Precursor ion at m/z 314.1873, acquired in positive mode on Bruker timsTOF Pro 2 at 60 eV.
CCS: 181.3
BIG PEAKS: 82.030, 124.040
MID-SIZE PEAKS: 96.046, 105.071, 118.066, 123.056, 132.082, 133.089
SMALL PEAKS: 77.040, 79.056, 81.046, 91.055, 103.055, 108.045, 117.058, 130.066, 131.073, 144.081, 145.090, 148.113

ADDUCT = [M+H]+
CANDIDATE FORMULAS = C18H23N3O2 (+3.2 ppm), C8H21F2N9O2 (+4.5 ppm), C10H27N5O4S (+5.3 ppm), C13H24ClN7 (+5.9 ppm); 26 CHNOPSFCl formulas within 10 ppm
FORMULA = C18H23N3O2
FRAGMENTS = 133.089 C9H11N+, 132.082 C9H10N+, 124.040 C6H6NO2+, 123.056 C6H7N2O+, 82.030 C4H4NO+
SMILES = Cc1ccc(C)c(N2CCN(C(=O)c3nc(C)oc3C)CC2)c1
NAME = 1-(2,5-dimethyl-1,3-oxazole-4-carbonyl)-4-(2,5-dimethylphenyl)piperazine
